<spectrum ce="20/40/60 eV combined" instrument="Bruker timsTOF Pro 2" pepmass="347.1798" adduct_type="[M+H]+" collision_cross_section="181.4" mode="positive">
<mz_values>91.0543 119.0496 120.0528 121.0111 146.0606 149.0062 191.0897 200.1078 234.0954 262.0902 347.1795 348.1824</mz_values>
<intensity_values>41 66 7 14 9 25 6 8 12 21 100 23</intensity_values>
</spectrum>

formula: C19H26N2O2S
smiles: O=C1NCCCCC1SCc1cccc(C(=O)N2CCCCC2)c1
